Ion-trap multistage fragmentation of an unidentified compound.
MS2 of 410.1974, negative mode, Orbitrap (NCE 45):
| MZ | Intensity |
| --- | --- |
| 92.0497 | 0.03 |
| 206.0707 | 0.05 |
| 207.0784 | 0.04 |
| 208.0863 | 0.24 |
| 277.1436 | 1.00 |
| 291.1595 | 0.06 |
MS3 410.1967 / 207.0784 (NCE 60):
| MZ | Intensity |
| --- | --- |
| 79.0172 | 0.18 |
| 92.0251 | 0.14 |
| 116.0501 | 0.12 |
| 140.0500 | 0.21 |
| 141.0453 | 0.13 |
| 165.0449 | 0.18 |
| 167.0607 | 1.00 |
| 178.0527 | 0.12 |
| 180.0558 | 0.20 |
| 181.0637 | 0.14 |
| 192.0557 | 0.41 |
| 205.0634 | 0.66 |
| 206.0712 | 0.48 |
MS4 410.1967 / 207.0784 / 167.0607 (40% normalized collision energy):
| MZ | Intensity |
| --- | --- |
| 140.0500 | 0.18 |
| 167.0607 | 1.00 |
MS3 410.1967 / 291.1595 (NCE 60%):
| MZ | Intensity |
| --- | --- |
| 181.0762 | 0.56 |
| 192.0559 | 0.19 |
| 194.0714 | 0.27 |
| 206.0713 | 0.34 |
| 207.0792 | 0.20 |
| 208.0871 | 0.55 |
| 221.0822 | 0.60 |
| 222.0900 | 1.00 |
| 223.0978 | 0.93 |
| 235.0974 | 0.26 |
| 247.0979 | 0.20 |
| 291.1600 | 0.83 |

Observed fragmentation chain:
C25H24N5O-, minus C7H5NO gives C18H19N4-
{"adduct": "[M-H]-", "formula": "C25H25N5O", "class": "Organoheterocyclic compounds > Pyrroles > Substituted pyrroles", "name": "N-PHENYL-2-[7-PHENYL-4-(PIPERIDIN-1-YL)-5H-PYRROLO[3,2-D]PYRIMIDIN-5-YL]ACETAMIDE", "smiles": "O=C(Cn1cc(-c2ccccc2)c2ncnc(N3CCCCC3)c21)Nc1ccccc1"}
